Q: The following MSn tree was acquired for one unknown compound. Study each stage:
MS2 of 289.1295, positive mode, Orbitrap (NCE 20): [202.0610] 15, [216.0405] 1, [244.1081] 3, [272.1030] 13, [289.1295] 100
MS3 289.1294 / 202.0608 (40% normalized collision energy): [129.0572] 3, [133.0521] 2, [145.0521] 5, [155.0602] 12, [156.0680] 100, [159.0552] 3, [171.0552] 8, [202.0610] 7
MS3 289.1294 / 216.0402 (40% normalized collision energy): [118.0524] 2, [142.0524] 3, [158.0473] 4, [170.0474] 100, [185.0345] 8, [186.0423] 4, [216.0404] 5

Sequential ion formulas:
C14H17N4O3+, minus C4H9NO gives C10H8N3O2+
1. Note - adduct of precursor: [M+H]+
2. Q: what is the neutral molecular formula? C14H16N4O3
3. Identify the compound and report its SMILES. CC(C)(CNc1ccnc2c([N+](=O)[O-])cccc12)C(N)=O
